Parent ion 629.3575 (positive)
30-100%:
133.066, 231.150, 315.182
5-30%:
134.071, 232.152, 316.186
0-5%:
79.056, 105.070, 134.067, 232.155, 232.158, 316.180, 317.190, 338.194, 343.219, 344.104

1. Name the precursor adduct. [2M+H]+
2. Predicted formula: C17H22N4O2
3. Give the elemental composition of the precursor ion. C34H45N8O4+
4. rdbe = 9
5. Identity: 1-(3,5-dimethylbenzoyl)-4-[(3-methyl-1,2,4-oxadiazol-5-yl)methyl]piperazine
6. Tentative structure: Cc1cc(C)cc(C(=O)N2CCN(Cc3nc(C)no3)CC2)c1
7. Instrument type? Bruker timsTOF Pro 2
8. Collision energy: stepped 20/40/60 eV
9. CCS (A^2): 252.9
